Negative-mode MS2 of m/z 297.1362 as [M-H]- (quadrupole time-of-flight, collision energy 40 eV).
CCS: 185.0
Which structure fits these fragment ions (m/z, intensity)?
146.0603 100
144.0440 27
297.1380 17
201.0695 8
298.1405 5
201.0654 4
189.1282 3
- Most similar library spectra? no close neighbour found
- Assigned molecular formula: C16H18N4O2
- Formula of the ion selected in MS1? C16H17N4O2-
- Major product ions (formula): 201.0654 C11H9N2O2-; 146.0603 C9H8NO-; 144.0440 C9H6NO-
- Write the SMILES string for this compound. O=C1CCc2cc(C(=O)NCCCn3ccnc3)ccc2N1
- Name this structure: N-[3-(1H-imidazol-1-yl)propyl]-2-oxo-1,2,3,4-tetrahydroquinoline-6-carboxamide
